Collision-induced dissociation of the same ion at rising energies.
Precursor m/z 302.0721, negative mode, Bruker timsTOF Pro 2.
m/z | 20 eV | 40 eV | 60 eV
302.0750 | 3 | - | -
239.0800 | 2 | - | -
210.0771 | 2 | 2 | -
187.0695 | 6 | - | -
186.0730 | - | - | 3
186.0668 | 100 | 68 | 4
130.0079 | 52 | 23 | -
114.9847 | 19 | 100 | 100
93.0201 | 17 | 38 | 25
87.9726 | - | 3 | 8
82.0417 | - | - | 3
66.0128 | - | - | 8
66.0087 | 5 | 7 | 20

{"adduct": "[M-H]-", "formula": "C13H13N5O2S", "smiles": "Cc1cccc(-c2noc(Cn3cnnc3S(C)=O)n2)c1"}
